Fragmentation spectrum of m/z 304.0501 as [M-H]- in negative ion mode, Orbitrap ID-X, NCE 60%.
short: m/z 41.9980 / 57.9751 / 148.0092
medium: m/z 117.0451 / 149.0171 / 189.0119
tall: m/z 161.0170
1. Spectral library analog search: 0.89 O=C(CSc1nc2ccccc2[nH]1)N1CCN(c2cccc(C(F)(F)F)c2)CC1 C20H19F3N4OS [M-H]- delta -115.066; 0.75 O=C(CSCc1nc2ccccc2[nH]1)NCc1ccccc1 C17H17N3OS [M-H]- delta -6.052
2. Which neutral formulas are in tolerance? C13H4FN9 (0.0 ppm), C15H7F4N3 (-0.8 ppm), C12H11N5O3S (-2.9 ppm), C11H16Cl2F3NO (+4.2 ppm), C12H8F5N3O (-4.5 ppm); 28 CHNOPSFCl formulas within 5 ppm
3. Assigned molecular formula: C12H11N5O3S
4. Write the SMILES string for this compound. COc1nonc1NC(=O)CSc1nc2ccccc2[nH]1
